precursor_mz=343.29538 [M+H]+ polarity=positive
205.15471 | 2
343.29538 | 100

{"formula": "C19H38N2O3", "rdbe": "2", "smiles": "CC(C)(C)C1CCC(OCC(O)CN2CCN(CCO)CC2)CC1", "instrument": "Orbitrap ID-X", "collision_energy": "NCE 20%"}
